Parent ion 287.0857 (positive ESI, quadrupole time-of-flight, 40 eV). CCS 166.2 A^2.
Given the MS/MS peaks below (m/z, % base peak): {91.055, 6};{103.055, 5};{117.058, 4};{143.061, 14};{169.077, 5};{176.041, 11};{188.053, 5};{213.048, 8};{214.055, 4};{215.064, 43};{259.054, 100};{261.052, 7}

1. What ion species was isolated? [M+H]+
2. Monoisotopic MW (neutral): 286.0776
3. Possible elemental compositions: C12H12F6O (-2.8 ppm), C15H14N2O2S (+2.9 ppm), C9H17Cl2FN4O (+7.3 ppm), C7H13ClF2N6O2 (+9.7 ppm); 43 CHNOPSFCl formulas within 10 ppm
4. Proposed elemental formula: C15H14N2O2S
5. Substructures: ester, benzene ring, imidazole, thiazole
6. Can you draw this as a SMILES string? CCOC(=O)c1sc2nc(-c3ccccc3)cn2c1C
